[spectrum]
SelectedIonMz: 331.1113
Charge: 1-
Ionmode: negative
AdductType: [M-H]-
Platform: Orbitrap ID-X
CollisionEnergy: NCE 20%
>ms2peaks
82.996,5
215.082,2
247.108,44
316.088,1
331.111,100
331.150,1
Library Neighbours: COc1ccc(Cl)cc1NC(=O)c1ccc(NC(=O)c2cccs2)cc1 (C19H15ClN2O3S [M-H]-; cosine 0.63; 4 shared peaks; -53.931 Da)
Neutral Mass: 332.1195
Candidate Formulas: C18H13FN6 (0.0 ppm), C17H20N2O3S (-2.7 ppm), C11H19F3N2O6 (-2.8 ppm), C8H19F2N6O4P (+3.7 ppm), C17H17FN2O4 (+4.0 ppm); 38 CHNOPSFCl formulas within 5 ppm
Formula: C17H20N2O3S
Precursor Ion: C17H19N2O3S-
Smiles: CCCCC(=O)Nc1ccc(NC(=O)c2cccs2)cc1OC
